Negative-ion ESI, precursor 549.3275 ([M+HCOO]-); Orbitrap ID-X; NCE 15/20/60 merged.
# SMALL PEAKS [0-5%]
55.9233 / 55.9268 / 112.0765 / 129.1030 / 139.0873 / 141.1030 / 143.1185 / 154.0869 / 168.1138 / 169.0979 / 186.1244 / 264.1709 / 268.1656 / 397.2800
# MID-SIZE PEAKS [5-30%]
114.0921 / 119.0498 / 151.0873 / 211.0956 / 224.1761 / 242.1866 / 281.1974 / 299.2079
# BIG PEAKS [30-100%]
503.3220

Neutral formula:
C27H44N4O5
What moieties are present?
amide, phenol, benzene ring
Identify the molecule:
dihexa
Proposed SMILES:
CCCCCC(=O)NC(Cc1ccc(O)cc1)C(=O)NC(C(=O)NCCCCCC(N)=O)C(C)CC
